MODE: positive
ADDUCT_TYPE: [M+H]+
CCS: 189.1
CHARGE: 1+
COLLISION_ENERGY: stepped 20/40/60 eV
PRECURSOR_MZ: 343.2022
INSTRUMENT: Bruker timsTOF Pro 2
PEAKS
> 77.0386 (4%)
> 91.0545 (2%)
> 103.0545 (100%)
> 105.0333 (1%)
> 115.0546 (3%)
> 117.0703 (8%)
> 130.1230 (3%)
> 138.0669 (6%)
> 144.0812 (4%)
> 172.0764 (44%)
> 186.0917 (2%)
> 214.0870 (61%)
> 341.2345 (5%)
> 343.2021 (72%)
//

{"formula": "C20H26N2O3", "smiles": "CCN(CC1CCOC1)C(=O)CCc1nc(C)c(-c2ccccc2)o1"}
